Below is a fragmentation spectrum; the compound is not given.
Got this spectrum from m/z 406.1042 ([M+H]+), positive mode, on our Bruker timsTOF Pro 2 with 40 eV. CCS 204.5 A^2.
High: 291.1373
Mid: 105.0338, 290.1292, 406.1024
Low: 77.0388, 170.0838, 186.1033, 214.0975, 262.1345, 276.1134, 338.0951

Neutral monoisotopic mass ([M+H]+): 406.1042 - 1.0073 = 405.0969 Da
Against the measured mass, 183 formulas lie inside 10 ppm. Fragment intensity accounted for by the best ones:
C14H21ClN5O5P +0.1 ppm, 100%
C16H18F3N3O4S -0.2 ppm, 100%
C14H21ClFN7S2 -0.8 ppm, 100%
C12H17F2N9OS2 +0.9 ppm, 100%
C19H17F2N3O3S +2.6 ppm, 100%
Explained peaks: C19H17F2N3O3S ties C14H21ClN5O5P. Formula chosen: C19H17F2N3O3S (+2.6 ppm, RDBE 12).
The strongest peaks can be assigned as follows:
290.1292 C18H16N3O+, loss of CH2F2O2S
105.0338 C7H5O+, loss of C12H13F2N3O2S; benzoyl
So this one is 4-difluoromethanesulfonyl-N-[3-(3,5-dimethyl-1H-pyrazol-1-yl)phenyl]benzamide, C19H17F2N3O3S, with SMILES Cc1cc(C)n(-c2cccc(NC(=O)c3ccc(S(=O)(=O)C(F)F)cc3)c2)n1.
Some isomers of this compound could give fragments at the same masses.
